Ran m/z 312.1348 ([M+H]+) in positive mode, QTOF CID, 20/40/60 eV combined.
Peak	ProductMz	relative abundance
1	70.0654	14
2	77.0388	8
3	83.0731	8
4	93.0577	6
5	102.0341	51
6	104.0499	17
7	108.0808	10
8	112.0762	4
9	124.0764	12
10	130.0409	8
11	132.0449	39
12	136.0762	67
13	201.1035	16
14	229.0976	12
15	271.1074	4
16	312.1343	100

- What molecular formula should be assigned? C17H17N3O3
- Structure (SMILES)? Cc1cc(C2CCCN2C(=O)COc2cccc(C#N)c2)on1
